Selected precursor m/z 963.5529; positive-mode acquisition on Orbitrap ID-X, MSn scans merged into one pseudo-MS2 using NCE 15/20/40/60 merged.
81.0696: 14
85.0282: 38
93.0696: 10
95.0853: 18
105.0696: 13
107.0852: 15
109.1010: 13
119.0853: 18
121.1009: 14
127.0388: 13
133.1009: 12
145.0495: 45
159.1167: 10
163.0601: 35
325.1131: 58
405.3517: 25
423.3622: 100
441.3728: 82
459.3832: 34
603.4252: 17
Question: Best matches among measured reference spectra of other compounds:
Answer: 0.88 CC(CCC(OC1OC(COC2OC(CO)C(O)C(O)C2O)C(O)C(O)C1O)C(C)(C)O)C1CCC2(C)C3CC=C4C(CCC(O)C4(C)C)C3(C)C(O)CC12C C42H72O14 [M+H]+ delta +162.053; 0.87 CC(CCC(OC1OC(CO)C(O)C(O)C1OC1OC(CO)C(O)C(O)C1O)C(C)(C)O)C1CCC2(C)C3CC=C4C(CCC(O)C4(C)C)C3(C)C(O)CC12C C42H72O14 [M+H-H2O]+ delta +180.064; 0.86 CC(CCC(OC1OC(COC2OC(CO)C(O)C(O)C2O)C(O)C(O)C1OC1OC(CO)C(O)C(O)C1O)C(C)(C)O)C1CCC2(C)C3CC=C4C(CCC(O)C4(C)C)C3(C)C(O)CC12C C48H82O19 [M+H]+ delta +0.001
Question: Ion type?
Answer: [M+H]+
Question: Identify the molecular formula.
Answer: C48H82O19
Question: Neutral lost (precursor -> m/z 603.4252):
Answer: C12H24O12
Question: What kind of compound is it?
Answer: Steroidal glycosides
Question: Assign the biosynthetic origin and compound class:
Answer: Terpenoids; Triterpenoids
Question: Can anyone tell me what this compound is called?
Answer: Mogroside III
Question: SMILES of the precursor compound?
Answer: CC(CCC(OC1OC(COC2OC(CO)C(O)C(O)C2O)C(O)C(O)C1O)C(C)(C)O)C1CCC2(C)C3CC=C4C(CCC(OC5OC(CO)C(O)C(O)C5O)C4(C)C)C3(C)C(O)CC12C
Question: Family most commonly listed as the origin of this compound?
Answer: Cucurbitaceae
